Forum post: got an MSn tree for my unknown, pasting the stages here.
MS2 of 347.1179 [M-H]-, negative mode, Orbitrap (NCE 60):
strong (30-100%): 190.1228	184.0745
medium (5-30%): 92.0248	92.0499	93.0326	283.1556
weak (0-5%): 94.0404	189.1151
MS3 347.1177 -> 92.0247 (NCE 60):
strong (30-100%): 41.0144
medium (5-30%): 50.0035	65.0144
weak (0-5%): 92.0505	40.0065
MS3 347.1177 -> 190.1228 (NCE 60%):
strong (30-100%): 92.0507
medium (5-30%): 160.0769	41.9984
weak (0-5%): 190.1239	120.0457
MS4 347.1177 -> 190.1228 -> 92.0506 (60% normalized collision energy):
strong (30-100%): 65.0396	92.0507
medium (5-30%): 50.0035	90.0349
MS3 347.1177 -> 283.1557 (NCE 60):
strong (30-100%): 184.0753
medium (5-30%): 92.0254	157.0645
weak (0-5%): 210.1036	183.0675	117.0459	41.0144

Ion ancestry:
C16H19N4O3S- -(C12H17NO3S)-> C4H2N3-
C16H19N4O3S- -(C4H3N3O2S)-> C12H16NO- -(C6H10O)-> C6H6N-
Formula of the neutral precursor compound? C16H20N4O3S. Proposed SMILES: CCC(C)(C)C(=O)Nc1ccc(S(=O)(=O)Nc2ncccn2)cc1. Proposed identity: 2,2-dimethyl-N-[4-(pyrimidin-2-ylsulfamoyl)phenyl]butanamide.
